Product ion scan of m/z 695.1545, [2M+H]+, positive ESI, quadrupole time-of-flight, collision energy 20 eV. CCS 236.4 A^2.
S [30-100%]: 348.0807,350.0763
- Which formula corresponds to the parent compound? C18H15ClFNO3
- Which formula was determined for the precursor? C36H31Cl2F2N2O6+
